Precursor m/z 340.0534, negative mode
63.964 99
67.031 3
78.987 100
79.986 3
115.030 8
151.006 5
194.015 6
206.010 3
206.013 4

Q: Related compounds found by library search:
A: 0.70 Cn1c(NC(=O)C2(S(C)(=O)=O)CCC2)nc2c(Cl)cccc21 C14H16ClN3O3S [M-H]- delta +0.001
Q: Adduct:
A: [M-H]-
Q: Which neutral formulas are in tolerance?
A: C11H17ClFN3O4S (-1.6 ppm), C14H16ClN3O3S (+1.7 ppm), C16H17Cl2NO3 (+6.2 ppm), C8H14F2N7O2PS (-8.4 ppm), C16H4FN9 (+9.7 ppm); 106 CHNOPSFCl formulas within 10 ppm
Q: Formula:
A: C14H16ClN3O3S
Q: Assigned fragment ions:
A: 115.030 C7H3N2-, 78.987 CH3O2S-, 63.964 O2S-
Q: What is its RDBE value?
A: 8
Q: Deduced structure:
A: c1(-c2noc(NCC3(CS(C)(=O)=O)CC3)n2)ccc(Cl)cc1
Q: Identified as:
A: 3-(4-chlorophenyl)-N-{[1-(methanesulfonylmethyl)cyclopropyl]methyl}-1,2,4-oxadiazol-5-amine
Q: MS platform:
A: Bruker timsTOF Pro 2
Q: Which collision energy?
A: 60 eV
Q: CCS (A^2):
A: 180.2
